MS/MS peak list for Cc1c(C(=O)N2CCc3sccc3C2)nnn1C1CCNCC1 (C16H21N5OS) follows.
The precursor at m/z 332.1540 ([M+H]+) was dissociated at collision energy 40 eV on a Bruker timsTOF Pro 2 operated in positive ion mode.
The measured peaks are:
strong (>30%): 82.0660 [C5H8N+] 84.0818 [C5H10N+]
medium (5-30%): 80.0507 84.0454 [C4H6NO+] 86.0609 [C4H8NO+] 108.0816 123.0268 [C7H7S+] 124.0760 136.0764 138.0378 [C7H8NS+] 138.0920 161.0428
